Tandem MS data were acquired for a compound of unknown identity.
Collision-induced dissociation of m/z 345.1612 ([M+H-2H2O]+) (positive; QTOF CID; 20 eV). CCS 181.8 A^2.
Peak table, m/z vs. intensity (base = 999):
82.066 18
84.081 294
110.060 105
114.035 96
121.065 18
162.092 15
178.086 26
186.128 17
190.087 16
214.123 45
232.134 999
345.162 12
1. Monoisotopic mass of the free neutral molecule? 380.1736
2. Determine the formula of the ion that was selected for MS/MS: C22H21N2O2+
3. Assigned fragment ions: 232.134 C14H18NO2+, 110.060 C6H8NO+, 84.081 C5H10N+
4. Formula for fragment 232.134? C14H18NO2+
5. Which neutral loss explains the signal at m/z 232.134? C8H3N
6. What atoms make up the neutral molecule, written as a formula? C22H24N2O4
7. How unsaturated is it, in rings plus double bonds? 12
8. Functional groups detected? carboxylic acid; amide; benzene ring
9. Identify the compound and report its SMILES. O=C(O)c1ccc(CCC(=O)N2CCCN(C(=O)c3ccccc3)CC2)cc1
10. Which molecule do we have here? 4-[3-(4-benzoyl-1,4-diazepan-1-yl)-3-oxopropyl]benzoic acid
